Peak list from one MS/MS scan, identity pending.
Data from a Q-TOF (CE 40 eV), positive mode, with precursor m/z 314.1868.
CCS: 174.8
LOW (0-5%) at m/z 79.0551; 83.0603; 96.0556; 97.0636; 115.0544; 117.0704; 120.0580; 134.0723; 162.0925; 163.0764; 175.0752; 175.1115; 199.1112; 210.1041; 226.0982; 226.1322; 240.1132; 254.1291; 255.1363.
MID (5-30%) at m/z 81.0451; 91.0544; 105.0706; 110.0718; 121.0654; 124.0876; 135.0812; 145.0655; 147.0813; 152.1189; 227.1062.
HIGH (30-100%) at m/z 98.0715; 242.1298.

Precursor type [M+H]+; M(neutral) = 314.1868 - 1.0073 = 313.1795 Da.
Within 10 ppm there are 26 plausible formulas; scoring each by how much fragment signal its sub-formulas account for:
C18H23N3O2 +1.6 ppm, 100%
C11H20FN9O +6.5 ppm, 100%
C16H22F3N3 +9.4 ppm, 95%
Parsimony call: C18H23N3O2 (+1.6 ppm, RDBE 9) beats C11H20FN9O, which covers the fragments equally but needs more heteroatom kinds.
With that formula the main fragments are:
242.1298 C14H16N3O+, loss of C4H8O
152.1189 C8H14N3+, loss of C10H10O2
147.0813 C10H11O+, loss of C8H13N3O
145.0655 C10H9O+, loss of C8H15N3O
135.0812 C9H11O+, loss of C9H13N3O
121.0654 C8H9O+, loss of C10H15N3O
110.0718 C5H8N3+, loss of C13H16O2
98.0715 C4H8N3+, loss of C14H16O2
91.0544 C7H7+, loss of C11H17N3O2; benzyl/tropylium
Fragment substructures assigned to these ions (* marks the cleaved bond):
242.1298 *Cn1ncc(C)c1NC(=O)CCc1cccc(*)c1
152.1189 *Nc1c(C)cnn1CC1CC1
135.0812 *CCc1cccc(OC)c1
121.0654 *Cc1cccc(OC)c1
Structure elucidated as COc1cccc(CCC(=O)Nc2c(C)cnn2CC2CC2)c1; its formula is C18H23N3O2.
